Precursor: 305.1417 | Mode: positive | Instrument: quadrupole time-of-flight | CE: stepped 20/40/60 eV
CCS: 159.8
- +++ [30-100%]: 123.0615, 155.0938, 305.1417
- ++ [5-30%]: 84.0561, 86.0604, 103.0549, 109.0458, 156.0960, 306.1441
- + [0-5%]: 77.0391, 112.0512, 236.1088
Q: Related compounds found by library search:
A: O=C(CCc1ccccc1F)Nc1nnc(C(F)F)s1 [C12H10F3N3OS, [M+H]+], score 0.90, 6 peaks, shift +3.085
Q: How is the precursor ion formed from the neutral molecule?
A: [M+H]+
Q: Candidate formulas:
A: C7H19ClF2N8O (+1.9 ppm), C15H17FN4O2 (+2.9 ppm), C18H16N4O (+6.6 ppm); 34 CHNOPSFCl formulas within 10 ppm
Q: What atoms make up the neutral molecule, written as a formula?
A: C15H17FN4O2
Q: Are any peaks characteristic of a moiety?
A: 109.0458 = fluorobenzyl; 77.0391 = phenyl
Q: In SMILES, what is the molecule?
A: O=C(CCc1ccccc1F)N1CCOC(c2nc[nH]n2)C1
